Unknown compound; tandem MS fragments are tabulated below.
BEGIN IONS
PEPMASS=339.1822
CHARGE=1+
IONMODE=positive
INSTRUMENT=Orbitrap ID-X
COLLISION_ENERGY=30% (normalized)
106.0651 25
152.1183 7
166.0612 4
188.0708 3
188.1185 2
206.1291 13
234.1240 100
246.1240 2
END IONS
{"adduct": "[M+H]+", "neutral_mass": "338.1743", "fragments": "234.1240 C12H16N3O2+, 206.1291 C11H16N3O+, 106.0651 C7H8N+", "formula": "C19H22N4O2", "groups": "amide, lactam, benzene ring, pyrazole", "smiles": "O=C(Nc1cc(C2CCCC2)[nH]n1)C1CC(=O)N(c2ccccc2)C1"}
